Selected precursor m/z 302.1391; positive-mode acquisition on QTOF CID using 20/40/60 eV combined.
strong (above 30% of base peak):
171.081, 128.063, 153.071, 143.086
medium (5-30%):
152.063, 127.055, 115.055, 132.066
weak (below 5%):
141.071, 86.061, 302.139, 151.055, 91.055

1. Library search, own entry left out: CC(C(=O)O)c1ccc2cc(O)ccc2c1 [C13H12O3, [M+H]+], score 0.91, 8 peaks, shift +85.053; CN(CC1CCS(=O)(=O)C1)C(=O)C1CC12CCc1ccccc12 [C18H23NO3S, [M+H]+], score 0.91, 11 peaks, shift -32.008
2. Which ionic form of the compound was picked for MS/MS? [M+H]+
3. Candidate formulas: C17H19NO4 (+1.4 ppm), C18H20FNS (+5.9 ppm), C7H18ClF2N9 (-7.8 ppm); 32 CHNOPSFCl formulas within 10 ppm
4. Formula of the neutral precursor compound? C17H19NO4
5. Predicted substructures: carboxylic acid, amide, benzene ring, morpholine
6. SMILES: O=C(O)C1COCCN1C(=O)C1CC12CCc1ccccc12
